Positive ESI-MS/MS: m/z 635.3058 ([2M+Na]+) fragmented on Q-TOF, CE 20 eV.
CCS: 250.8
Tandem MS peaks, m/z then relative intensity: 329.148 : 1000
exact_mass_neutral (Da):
306.1580
Neutral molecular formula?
C16H22N2O4
Parent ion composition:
C32H44N4NaO8+
